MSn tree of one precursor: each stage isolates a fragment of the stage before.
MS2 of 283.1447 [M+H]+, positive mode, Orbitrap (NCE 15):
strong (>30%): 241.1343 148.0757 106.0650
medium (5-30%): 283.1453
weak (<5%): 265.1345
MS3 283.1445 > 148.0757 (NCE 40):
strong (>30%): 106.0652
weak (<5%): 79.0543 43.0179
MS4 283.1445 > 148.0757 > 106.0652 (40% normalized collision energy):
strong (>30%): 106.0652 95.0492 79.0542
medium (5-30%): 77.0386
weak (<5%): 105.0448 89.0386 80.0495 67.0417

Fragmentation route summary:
C17H19N2O2+ -(C8H9NO)-> C9H10NO+ -(C2H2O)-> C7H8N+
- Elemental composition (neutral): C17H18N2O2
- What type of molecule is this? Benzene and substituted derivatives / Diphenylmethanes
- Inferred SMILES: CC(=O)Nc1ccc(Cc2ccc(NC(C)=O)cc2)cc1
- Library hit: 4',4''-Methylenebis(acetanilide)
